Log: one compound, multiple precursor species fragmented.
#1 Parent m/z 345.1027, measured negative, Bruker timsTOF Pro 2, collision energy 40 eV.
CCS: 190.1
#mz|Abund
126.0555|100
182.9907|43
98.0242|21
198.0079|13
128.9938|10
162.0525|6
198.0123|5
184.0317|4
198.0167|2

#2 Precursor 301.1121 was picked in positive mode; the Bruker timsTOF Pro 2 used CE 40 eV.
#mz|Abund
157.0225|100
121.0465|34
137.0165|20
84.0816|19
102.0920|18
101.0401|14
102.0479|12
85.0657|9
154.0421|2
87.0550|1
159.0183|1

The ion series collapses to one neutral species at 300.1045 from 345.1027 as [M+HCOO]-, 300.1048 from 301.1121 as [M+H]+.
1. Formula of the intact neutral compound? C14H18ClFN2O2
2. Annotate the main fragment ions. from the [M+H]+ precursor, 157.0225 C8H7ClF+, 121.0465 C8H6F+, 102.0920 C5H12NO+, 85.0657 C5H9O+, 84.0816 C5H10N+
3. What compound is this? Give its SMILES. CC(NC(=O)NC1(CO)CCC1)c1ccc(F)cc1Cl
